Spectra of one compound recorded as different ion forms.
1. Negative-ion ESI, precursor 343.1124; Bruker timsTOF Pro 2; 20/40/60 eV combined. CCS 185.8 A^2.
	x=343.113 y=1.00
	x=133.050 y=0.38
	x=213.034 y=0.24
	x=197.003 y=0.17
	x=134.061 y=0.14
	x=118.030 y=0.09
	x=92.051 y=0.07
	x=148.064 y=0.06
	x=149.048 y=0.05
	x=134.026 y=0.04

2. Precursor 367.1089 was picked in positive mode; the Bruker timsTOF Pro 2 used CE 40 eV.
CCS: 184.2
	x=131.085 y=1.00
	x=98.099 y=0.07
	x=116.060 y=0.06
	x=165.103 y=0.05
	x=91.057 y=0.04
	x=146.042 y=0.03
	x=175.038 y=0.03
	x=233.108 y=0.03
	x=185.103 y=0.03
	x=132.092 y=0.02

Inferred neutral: 344.1197 from 343.1124 as [M-H]-, 344.1197 from 367.1089 as [M+Na]+
formula	C18H20N2O3S
fragments	from the [M+Na]+ precursor, 131.085 C10H11+
smiles	CC(=O)Nc1ccc(S(=O)(=O)NC2CCc3cc(C)ccc32)cc1
